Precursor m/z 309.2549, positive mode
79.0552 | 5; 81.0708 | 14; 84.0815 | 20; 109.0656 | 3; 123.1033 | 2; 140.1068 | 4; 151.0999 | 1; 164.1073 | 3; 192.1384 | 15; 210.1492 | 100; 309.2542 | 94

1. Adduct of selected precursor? [M+H]+
2. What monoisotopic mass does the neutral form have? 308.2464
3. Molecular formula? C18H32N2O2
4. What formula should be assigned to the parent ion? C18H33N2O2+
5. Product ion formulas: 210.1492 C12H20NO2+, 192.1384 C12H18NO+, 164.1073 C10H14NO+, 140.1068 C8H14NO+, 109.0656 C7H9O+, 84.0815 C5H10N+, 81.0708 C6H9+, 79.0552 C6H7+
6. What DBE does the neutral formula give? 4
7. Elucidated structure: O=C(C1CCC(O)CC1)N1CCCC1CN1CCCCCC1
8. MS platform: Bruker timsTOF Pro 2
9. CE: 20/40/60 eV combined
